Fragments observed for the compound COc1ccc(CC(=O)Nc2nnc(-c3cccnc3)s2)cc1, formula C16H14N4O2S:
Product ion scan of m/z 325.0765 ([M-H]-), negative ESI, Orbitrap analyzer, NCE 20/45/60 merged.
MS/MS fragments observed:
idx|Product m/z|rel. int. (%)|assignment
1|41.0141|2|
2|57.9752|51|
3|68.0012|5|
4|72.9861|4|
5|106.0420|5|
6|174.0431|7|
7|177.0234|29|C7H5N4S-
8|189.0667|38|
9|325.0755|100|C16H13N4O2S-
